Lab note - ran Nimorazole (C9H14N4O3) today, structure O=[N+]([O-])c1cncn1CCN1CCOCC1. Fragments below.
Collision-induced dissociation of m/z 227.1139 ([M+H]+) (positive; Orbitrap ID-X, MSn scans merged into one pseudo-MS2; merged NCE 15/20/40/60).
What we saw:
+++ [> 30 %]: [114.0911 [C6H12NO+]]
++ [5–30 %]: [70.0651 [C4H8N+]	42.0339 [C2H4N+]]
+ [≤ 5 %]: [84.0808 [C5H10N+]	44.0495 [C2H6N+]	55.0416 [C3H5N+]	227.1136 [C9H15N4O3+]]
